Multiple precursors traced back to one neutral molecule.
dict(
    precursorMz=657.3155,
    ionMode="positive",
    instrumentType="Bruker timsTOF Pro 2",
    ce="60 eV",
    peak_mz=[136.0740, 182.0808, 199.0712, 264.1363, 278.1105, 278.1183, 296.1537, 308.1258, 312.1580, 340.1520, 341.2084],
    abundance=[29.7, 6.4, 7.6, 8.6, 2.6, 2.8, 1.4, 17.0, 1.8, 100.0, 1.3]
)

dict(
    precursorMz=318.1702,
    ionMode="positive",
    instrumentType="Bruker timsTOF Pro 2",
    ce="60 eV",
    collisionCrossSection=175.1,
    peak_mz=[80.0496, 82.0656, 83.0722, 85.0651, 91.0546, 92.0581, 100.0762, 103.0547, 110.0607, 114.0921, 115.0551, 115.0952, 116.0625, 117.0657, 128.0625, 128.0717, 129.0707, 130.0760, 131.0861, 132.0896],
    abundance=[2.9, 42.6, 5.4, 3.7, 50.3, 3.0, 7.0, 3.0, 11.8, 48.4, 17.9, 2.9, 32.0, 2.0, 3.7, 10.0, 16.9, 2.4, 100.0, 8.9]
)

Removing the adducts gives 317.1631 from 657.3155 as [2M+Na]+, 317.1629 from 318.1702 as [M+H]+.
Proposed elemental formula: C18H23NO4. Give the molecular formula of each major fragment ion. from the [2M+Na]+ precursor, 340.1520 C18H23NNaO4+, 308.1258 C17H19NNaO3+, 264.1363 C16H19NNaO+, 182.0808 C9H12NO3+, 136.0740 C6H11NNaO+. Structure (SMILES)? COCC1(C(=O)O)CCCN1C(=O)Cc1ccc2c(c1)CCC2.
